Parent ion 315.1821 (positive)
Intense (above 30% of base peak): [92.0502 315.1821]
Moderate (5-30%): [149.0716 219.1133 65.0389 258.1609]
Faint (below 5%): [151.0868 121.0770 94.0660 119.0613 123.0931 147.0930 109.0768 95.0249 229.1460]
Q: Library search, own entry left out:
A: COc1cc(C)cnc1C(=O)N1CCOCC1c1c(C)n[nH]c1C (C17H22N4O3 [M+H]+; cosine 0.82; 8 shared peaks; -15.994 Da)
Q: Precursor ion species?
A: [M+H]+
Q: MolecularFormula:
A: C17H22N4O2
Q: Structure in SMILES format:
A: CCn1nccc1C1OCCC1C(=O)N(C)Cc1cccnc1
Q: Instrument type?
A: Bruker timsTOF Pro 2
Q: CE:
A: 20/40/60 eV combined
Q: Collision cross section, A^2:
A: 167.6
